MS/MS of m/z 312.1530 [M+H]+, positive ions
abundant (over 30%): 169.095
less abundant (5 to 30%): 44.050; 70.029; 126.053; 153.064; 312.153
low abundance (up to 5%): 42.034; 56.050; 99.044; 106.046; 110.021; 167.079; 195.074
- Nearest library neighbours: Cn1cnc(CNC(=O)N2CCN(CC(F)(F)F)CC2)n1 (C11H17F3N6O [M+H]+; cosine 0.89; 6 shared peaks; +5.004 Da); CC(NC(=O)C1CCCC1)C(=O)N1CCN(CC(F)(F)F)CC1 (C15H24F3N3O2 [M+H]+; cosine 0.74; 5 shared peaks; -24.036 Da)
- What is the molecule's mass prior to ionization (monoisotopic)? 311.1457
- State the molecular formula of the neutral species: C12H20F3N3O3
- What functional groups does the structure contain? tertiary amine; urea; piperazine; trifluoromethyl
- Proposed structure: O=C(NCC1COCCO1)N1CCN(CC(F)(F)F)CC1
- Instrument: Orbitrap ID-X
- Collision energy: merged NCE 15/20/60
